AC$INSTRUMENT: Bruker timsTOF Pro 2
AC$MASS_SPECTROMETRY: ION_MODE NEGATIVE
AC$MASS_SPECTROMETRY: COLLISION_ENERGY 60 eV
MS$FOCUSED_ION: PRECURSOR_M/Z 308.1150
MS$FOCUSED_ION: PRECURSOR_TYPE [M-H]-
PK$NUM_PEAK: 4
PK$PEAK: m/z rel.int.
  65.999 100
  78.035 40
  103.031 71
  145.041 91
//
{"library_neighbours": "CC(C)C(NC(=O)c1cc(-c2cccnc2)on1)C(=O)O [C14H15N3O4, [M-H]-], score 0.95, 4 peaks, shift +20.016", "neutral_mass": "309.1226", "candidate_formulas": "C12H20FNO7 (-0.3 ppm), C16H23NOS2 (+0.6 ppm), C16H15N5O2 (-1.0 ppm), C8H19F4N5OS (-7.7 ppm), C10H17F2N5O4 (-8.4 ppm); 28 CHNOPSFCl formulas within 10 ppm", "formula": "C16H15N5O2", "smiles": "O=C(c1cc(-c2cccnc2)on1)N1CCCC1c1ncc[nH]1"}
